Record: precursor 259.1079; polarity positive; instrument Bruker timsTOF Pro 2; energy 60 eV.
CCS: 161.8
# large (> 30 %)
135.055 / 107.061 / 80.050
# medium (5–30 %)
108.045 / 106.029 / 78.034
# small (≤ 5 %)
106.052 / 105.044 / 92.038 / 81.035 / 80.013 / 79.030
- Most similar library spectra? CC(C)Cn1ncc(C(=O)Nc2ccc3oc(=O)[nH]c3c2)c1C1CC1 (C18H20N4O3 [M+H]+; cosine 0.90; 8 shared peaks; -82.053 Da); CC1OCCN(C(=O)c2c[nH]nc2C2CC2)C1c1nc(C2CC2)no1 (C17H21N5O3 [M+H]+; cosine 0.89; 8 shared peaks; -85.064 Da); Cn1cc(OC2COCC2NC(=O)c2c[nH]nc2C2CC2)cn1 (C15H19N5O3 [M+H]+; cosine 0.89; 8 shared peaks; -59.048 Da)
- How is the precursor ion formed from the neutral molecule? [M+H-H2O]+
- Which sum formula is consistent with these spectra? C14H16N2O4
- Exercise: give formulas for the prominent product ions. 135.055 C7H7N2O+, 108.045 C6H6NO+, 107.061 C6H7N2+, 106.052 C6H6N2+, 106.029 C6H4NO+, 92.038 C5H4N2+, 80.050 C5H6N+, 78.034 C5H4N+
- Please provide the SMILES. c12cc(NC(=O)CC(C)(O)C=C)ccc1NC(=O)CO2
